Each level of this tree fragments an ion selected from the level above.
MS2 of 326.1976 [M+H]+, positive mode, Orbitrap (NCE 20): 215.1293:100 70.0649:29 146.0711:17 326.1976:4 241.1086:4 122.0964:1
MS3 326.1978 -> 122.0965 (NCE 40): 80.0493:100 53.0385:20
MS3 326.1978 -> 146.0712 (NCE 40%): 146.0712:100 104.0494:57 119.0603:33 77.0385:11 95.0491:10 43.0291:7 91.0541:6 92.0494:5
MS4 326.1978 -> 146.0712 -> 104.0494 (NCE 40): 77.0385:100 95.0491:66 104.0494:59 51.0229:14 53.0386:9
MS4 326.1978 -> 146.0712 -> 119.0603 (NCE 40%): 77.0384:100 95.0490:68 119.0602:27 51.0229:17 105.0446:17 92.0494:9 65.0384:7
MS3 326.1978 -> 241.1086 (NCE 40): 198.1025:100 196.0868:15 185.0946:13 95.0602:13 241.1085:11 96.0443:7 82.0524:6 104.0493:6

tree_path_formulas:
C18H24N5O+ -(C10H16N2O)-> C8H8N3+ -(CH2N2)-> C7H6N+
C18H24N5O+ -(C10H16N2O)-> C8H8N3+ -(CHN)-> C7H7N2+
C18H24N5O+ -(C5H11N)-> C13H13N4O+
Question: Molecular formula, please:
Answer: C18H23N5O
Question: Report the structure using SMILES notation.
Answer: O=C(NC1CCCC1)N1CCCC1c1nc(-c2ccccc2)n[nH]1
